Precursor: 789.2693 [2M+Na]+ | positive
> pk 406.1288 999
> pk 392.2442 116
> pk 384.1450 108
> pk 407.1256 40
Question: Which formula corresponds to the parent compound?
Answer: C18H25NO6S
Question: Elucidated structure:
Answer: COc1ccc(S(=O)(=O)NC2C3CCCOC3C2(C)C)c(CC(=O)O)c1
Question: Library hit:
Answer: 2-[2-({8,8-dimethyl-2-oxabicyclo[4.2.0]octan-7-yl}sulfamoyl)-5-methoxyphenyl]acetic acid
Question: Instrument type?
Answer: Bruker timsTOF Pro 2
Question: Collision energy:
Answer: 40 eV
Question: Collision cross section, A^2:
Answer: 270.6
